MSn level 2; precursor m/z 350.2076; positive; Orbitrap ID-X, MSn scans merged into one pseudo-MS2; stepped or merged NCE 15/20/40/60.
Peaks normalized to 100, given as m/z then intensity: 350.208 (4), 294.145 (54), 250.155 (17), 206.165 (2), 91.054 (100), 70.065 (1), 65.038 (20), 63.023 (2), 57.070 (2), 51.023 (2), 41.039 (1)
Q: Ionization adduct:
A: [M+H]+
Q: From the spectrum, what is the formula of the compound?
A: C18H27N3O4
Q: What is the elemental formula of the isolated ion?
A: C18H28N3O4+
Q: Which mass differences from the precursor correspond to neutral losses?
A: C4H8 (butene) to 294.145, C5H8O2 (a Boc group, as isobutene + CO2) to 250.155
Q: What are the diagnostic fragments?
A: 91.054 = benzyl/tropylium, 57.070 = butyl cation
Q: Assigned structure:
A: CC(C)(C)OC(=O)N1CCC(NC(=O)OCc2ccccc2)C(N)C1
